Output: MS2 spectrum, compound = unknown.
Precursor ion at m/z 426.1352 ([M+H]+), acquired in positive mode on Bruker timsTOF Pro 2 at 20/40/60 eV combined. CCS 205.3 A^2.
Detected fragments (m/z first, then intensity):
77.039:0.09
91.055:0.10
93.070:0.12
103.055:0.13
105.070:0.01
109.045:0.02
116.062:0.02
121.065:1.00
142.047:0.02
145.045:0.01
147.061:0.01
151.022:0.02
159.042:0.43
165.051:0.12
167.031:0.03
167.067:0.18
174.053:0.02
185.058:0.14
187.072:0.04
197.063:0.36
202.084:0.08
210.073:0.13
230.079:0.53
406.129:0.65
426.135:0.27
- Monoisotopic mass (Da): 425.1272
- Fragment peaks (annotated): 406.129 C21H22F2NO3S+, 230.079 C11H11F3NO+, 159.042 C8H6F3+
- Neutral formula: C21H22F3NO3S
- Double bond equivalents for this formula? 10
- Predicted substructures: amide; sulfone; benzene ring; trifluoromethyl
- Proposed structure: CCS(=O)(=O)c1ccc(C(C)NC(=O)C2(c3ccc(C(F)(F)F)cc3)CC2)cc1
- Proposed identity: N-{1-[4-(ethanesulfonyl)phenyl]ethyl}-1-[4-(trifluoromethyl)phenyl]cyclopropane-1-carboxamide
